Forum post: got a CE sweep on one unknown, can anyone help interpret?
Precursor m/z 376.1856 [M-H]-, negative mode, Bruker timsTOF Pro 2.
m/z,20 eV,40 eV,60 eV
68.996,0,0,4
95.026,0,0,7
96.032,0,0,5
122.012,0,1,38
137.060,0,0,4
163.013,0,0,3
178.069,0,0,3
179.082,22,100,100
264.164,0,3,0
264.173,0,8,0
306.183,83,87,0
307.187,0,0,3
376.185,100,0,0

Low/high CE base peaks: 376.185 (C17H25F3N3O3-) / 179.082 (C9H11N2O2-).
Label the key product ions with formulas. 306.183 C16H24N3O3-; 179.082 C9H11N2O2-; 122.012 C5H2N2O2-. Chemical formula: C17H26F3N3O3. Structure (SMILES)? CC(C)Cn1[nH]c(CC(=O)N2CCC(C(C)(O)C(F)(F)F)CC2)cc1=O.
